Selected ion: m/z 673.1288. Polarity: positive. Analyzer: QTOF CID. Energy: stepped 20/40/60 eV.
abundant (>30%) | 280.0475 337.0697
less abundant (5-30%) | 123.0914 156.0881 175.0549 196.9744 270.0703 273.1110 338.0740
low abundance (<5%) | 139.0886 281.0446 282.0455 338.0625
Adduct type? [2M+H]+
Neutral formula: C15H16N2O3S2
Fragment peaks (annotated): 280.0475 C13H14NO2S2+, 123.0914 C7H11N2+
Structural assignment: O=C1NCCC12CCCN2S(=O)(=O)c1csc2ccccc12
Can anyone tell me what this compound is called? 1-(1-benzothiophene-3-sulfonyl)-1,7-diazaspiro[4.4]nonan-6-one
